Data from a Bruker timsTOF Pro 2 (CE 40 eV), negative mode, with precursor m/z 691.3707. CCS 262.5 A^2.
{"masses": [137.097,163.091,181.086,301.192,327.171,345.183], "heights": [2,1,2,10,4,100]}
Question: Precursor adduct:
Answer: [2M-H]-
Question: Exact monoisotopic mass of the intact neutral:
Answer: 346.1893
Question: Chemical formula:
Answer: C19H26N2O4
Question: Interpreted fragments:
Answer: 345.183 C19H25N2O4-; 327.171 C19H23N2O3-; 301.192 C18H25N2O2-
Question: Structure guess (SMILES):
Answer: CNC(=O)c1ccc(C)c(NC(=O)CC2(CC(=O)O)CCCCC2)c1
Question: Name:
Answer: 2-[1-({[2-methyl-5-(methylcarbamoyl)phenyl]carbamoyl}methyl)cyclohexyl]acetic acid
